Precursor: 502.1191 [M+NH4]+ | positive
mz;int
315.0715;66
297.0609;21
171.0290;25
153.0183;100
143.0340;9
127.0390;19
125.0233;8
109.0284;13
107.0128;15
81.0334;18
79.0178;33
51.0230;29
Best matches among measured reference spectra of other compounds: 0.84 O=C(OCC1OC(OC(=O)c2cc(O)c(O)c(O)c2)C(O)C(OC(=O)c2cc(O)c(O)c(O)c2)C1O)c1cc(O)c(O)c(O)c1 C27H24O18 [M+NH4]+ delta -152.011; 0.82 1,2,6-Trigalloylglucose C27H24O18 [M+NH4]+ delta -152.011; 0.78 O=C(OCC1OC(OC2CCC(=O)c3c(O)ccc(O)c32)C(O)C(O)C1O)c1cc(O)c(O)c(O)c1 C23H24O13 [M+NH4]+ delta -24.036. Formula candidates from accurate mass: C20H20O14 (-0.1 ppm), C15H22F5N2O6PS (-0.7 ppm), C28H15F3N2OS (-0.9 ppm); 254 CHNOPSFCl formulas within 5 ppm. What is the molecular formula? C20H20O14. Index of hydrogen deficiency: 11. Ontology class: Phenylpropanoids and polyketides > Tannins. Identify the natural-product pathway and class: Shikimates and Phenylpropanoids > Phenolic acids (C6-C1) > Gallotannins. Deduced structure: O=C(OCC1OC(OC(=O)c2cc(O)c(O)c(O)c2)C(O)C(O)C1O)c1cc(O)c(O)c(O)c1. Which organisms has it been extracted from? Phyllanthus emblica, Terminalia chebula, Vachellia tortilis, among others. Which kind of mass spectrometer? Orbitrap ID-X, MSn scans merged into one pseudo-MS2. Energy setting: merged NCE 15/20/40/60.
